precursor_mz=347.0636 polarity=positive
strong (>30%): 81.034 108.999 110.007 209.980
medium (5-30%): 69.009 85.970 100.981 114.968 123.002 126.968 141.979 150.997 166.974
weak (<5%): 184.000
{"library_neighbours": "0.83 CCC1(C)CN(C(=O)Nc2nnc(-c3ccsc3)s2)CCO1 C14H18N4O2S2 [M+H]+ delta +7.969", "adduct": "[M+H]+", "neutral_mass": "346.0558", "formula": "C15H14N4O2S2", "smiles": "O=C(Nc1nnc(-c2ccsc2)s1)N(Cc1ccoc1)C1CC1", "instrument": "Bruker timsTOF Pro 2", "collision_energy": "60 eV", "ccs": "181.0"}
